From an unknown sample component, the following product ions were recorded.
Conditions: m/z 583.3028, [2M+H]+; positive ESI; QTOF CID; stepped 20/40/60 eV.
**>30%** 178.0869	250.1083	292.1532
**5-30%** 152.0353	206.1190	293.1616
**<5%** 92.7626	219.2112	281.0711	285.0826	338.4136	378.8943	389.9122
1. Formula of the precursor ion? C32H43N2O8+
2. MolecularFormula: C16H21NO4
3. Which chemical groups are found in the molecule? carboxylic acid, amide, benzene ring
4. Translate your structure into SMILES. CC(C)Oc1ccc(C(=O)O)cc1NC(=O)C(C)C1CC1
